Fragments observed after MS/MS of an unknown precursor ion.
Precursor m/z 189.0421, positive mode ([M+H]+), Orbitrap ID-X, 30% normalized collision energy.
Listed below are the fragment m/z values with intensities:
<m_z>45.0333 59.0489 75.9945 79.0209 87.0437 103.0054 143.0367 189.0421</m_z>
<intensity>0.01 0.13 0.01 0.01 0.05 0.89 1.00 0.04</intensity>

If [M+H]+ is correct, the neutral compound is 189.0421 - 1.0073 = 188.0348 Da.
Elemental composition C7H9ClN2O2 (-2.3 ppm, RDBE 4), picked from 3 formulas within 5 ppm.
Formulas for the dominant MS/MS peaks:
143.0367 C6H8ClN2+, loss of formic acid (or H2O + CO) (CH2O2)
103.0054 C3H4ClN2+, loss of C4H6O2
87.0437 C4H7O2+, loss of C3H3ClN2
59.0489 C3H7O+, loss of C4H3ClN2O
Assign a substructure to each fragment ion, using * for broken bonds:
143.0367 *C(C)(C)n1cc(Cl)cn1
103.0054 *n1cc(Cl)cn1
87.0437 *C(C)(C)C(=O)O
Our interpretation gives 2-(4-chloro-1H-pyrazol-1-yl)-2-methylpropanoic acid (C7H9ClN2O2): CC(C)(C(=O)O)n1cc(Cl)cn1
